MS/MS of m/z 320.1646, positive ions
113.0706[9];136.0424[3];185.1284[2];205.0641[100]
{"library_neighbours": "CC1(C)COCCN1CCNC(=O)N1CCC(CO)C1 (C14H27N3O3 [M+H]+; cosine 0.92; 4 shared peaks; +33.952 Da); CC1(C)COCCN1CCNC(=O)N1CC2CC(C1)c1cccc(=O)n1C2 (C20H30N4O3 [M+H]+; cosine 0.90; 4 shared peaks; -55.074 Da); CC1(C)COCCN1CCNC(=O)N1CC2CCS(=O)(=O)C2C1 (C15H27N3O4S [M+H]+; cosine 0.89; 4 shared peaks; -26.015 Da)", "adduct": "[M+H]+", "candidate_formulas": "C13H23ClFN5O (-0.6 ppm), C13H22F5NO2 (+0.8 ppm), C13H25N3O4S (+2.3 ppm), C16H22ClN5 (+3.0 ppm); 15 CHNOPSFCl formulas within 5 ppm", "formula": "C13H25N3O4S", "fragments": "205.0641 C7H13N2O3S+; 136.0424 C4H10NO2S+; 113.0706 C5H9N2O+", "smiles": "CC1(C)COCCN1CCNC(=O)N1CCS(=O)(=O)CC1", "instrument": "Orbitrap ID-X", "collision_energy": "45% (normalized)"}
